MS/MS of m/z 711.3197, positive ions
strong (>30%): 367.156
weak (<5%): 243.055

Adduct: [2M+Na]+
Neutral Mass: 344.1649
Formula: C18H21FN4O2
Instrument: Bruker timsTOF Pro 2
Collision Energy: 40 eV
Ccs: 270.8
